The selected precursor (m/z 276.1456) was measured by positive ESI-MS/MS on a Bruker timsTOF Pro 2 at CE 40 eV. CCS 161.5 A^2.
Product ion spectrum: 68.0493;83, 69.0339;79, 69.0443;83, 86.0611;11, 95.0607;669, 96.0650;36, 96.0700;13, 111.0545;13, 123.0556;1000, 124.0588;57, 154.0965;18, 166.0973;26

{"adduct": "[M+H]+", "formula": "C13H17N5O2", "name": "N-[(1S,2R,3R)-3-hydroxy-2-(1H-pyrazol-1-yl)cyclobutyl]-2-(1-methyl-1H-pyrazol-5-yl)acetamide", "smiles": "Cn1nccc1CC(=O)NC1CC(O)C1n1cccn1"}
